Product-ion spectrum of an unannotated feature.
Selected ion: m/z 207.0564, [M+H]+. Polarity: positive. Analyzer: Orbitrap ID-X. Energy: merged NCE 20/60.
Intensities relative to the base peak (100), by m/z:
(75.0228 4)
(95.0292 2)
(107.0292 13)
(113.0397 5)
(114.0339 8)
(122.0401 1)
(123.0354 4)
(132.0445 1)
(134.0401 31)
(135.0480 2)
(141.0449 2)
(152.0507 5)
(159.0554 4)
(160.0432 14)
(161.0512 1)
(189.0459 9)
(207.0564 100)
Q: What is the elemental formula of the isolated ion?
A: C10H8FN2O2+
Q: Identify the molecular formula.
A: C10H7FN2O2
Q: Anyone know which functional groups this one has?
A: carboxylic acid, benzene ring, pyrazole, aryl fluoride
Q: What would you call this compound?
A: 1-(2-fluorophenyl)-1H-pyrazole-3-carboxylic acid
Q: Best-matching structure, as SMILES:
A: c1(-n2ccc(C(=O)O)n2)ccccc1F
